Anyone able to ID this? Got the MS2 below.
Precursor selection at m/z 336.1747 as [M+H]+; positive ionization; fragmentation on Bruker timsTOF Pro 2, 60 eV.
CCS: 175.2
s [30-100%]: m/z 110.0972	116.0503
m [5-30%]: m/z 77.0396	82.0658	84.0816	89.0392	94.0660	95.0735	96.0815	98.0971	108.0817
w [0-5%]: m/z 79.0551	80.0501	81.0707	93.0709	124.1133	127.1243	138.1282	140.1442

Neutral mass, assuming [M+H]+: 336.1747 - 1.0073 = 335.1674 Da.
Accurate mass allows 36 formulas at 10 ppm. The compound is C17H25N3O2S (+2.0 ppm, 7 rings plus double bonds).
Formulas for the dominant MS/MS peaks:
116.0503 C8H6N+, loss of C9H20N2O2S
110.0972 C7H12N+, loss of C10H14N2O2S
98.0971 C6H12N+, loss of C11H14N2O2S
96.0815 C6H10N+, loss of C11H16N2O2S
95.0735 C6H9N+, loss of C11H17N2O2S
89.0392 C7H5+, loss of C10H21N3O2S
82.0658 C5H8N+, loss of C12H18N2O2S
Which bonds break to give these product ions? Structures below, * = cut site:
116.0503 *Cc1cccc(C#N)c1
89.0392 *Cc1cccc(*)c1
82.0658 *C1CCN(*)CC1
All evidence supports C17H25N3O2S with the connectivity O=S(=O)(Cc1cccc(C#N)c1)NCC1CCN(CCC)CC1.
